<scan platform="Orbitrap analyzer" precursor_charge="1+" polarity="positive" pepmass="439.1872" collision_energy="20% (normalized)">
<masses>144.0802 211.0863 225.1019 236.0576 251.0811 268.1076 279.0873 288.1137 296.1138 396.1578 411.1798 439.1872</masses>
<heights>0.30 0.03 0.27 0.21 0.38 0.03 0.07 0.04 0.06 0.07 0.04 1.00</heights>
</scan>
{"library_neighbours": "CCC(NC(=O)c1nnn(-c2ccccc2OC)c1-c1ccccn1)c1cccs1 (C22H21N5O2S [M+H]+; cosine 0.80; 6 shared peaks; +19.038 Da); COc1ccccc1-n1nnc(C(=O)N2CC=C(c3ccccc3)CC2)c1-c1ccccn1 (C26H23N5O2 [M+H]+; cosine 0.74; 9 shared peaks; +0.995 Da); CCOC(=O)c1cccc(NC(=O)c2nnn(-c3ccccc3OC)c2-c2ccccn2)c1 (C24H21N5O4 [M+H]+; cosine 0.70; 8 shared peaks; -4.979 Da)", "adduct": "[M+H]+", "neutral_mass": "438.1804", "candidate_formulas": "C30H24F2O (+0.9 ppm), C25H22N6O2 (-1.1 ppm), C15H28F5N4O3P (-4.6 ppm); 102 CHNOPSFCl formulas within 5 ppm", "formula": "C25H22N6O2", "fragments": "296.1138 C15H14N5O2+, 279.0873 C15H11N4O2+, 144.0802 C10H10N+", "smiles": "COc1ccccc1-n1nnc(C(=O)NCCc2c[nH]c3ccccc23)c1-c1ccccn1"}
